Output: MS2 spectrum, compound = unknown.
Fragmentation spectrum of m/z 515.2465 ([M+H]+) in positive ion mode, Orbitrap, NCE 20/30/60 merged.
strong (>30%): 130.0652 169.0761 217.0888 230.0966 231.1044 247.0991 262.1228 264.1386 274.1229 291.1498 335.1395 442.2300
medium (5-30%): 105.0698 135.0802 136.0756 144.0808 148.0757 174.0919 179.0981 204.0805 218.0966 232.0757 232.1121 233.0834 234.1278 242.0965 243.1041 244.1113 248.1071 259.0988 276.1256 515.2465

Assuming [M+H]+, what neutral mass results? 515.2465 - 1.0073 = 514.2392 Da.
Mass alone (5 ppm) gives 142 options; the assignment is C30H31FN4O3, error +2.3 ppm, RDBE 17.
MS2 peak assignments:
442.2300 C28H29FN3O+, loss of C2H3NO2
335.1395 C20H19N2O3+, loss of C10H13FN2
274.1229 C19H16NO+, loss of C11H16FN3O2
264.1386 C18H18NO+, loss of C12H14FN3O2
262.1228 C18H16NO+, loss of C12H16FN3O2
248.1071 C17H14NO+, loss of C13H18FN3O2
230.0966 C17H12N+, loss of C13H20FN3O3
169.0761 C11H9N2+, loss of C19H23FN2O3
130.0652 C9H8N+, loss of C21H24FN3O3; indolylmethyl (quinolinium)
Bond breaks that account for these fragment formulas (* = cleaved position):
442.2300 *Cc1c(C(*)c2ccc(OC)c(CN3CCN(c4ccccc4F)CC3)c2)[nH]c2ccccc12
335.1395 *Cc1cc(C2NC(C(=O)O)Cc3c2[nH]c2ccccc32)ccc1OC
169.0761 *C1Cc2c([nH]c3ccccc23)C(*)N1
130.0652 *Cc1c(*)[nH]c2ccccc12
Top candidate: trans-Ned 19, C30H31FN4O3, SMILES N1(Cc2cc(C3NC(C(=O)O)Cc4c3[nH]c3ccccc43)ccc2OC)CCN(c2ccccc2F)CC1
What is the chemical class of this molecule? Alkaloids and derivatives > Harmala alkaloids
